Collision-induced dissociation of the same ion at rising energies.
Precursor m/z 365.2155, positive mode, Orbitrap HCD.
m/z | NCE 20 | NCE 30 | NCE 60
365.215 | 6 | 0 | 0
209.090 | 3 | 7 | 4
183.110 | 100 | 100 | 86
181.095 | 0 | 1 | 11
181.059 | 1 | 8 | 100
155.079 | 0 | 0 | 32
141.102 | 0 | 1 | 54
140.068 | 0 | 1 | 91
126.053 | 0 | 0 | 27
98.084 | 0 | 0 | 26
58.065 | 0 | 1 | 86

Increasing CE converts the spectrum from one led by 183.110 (C7H14F3N2+) to one led by 181.059 (C6H8F3N2O+).
Adduct: [M+H]+
Formula: C16H27F3N4O2
Smiles: CC(=O)N1CCC(CNC(=O)N2CCCN(CC(F)(F)F)CC2)CC1
